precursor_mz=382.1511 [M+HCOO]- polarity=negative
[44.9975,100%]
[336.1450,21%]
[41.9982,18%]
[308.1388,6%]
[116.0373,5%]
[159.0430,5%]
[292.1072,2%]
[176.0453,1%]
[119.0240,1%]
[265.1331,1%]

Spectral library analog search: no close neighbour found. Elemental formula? C18H19N5O2. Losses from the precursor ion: CH2O2 (formic acid from the adduct) to 336.1450. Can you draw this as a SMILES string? CC(C)(C)c1ccc(Oc2nnnn2-c2ccc(C(N)=O)cc2)cc1. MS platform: Orbitrap ID-X, MSn scans merged into one pseudo-MS2. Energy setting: stepped or merged NCE 15/20/40/60.
